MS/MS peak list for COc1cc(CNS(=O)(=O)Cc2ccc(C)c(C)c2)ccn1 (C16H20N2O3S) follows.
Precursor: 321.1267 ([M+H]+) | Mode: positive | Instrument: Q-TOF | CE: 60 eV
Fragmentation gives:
Mz = [77.027,77.039,78.036,80.050,91.055,93.045,94.029,94.053,95.061,104.063,105.046,107.061,109.053,110.061,117.071,119.086,122.048,123.056,137.072,139.087]
rel = [7.2,7.3,35.3,16.8,37.7,8.6,14.0,6.2,10.1,11.1,80.6,11.4,100.0,66.1,9.6,64.4,11.8,23.6,97.5,9.7]
ann = ["C5H3N+","C6H5+","","C5H6N+","C7H7+","C5H5N2+","C5H4NO+","C5H6N2+","C5H7N2+","C8H8+","C6H5N2+","C6H7N2+","C6H7NO+","C6H8NO+","C9H9+","C9H11+","C6H6N2O+","C6H7N2O+","C7H9N2O+","C7H11N2O+"]
